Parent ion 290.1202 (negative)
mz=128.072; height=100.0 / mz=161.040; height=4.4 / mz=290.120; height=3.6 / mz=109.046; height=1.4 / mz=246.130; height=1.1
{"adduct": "[M-H]-", "candidate_formulas": "C7H20F2N5O3P (+1.0 ppm), C16H18FNO3 (+1.4 ppm), C11H21F4NOS (-1.8 ppm), C12H17N7S (+3.0 ppm), C14H15F2N5 (-7.1 ppm); 22 CHNOPSFCl formulas within 10 ppm", "formula": "C16H18FNO3", "precursor_ion": "C16H17FNO3-", "fragments": "161.040 C10H6FO-, 128.072 C6H10NO2-", "smiles": "O=C(O)C1CCCCN1C(=O)CC=Cc1cccc(F)c1", "instrument": "Bruker timsTOF Pro 2", "collision_energy": "20/40/60 eV combined", "ccs": "172.8"}
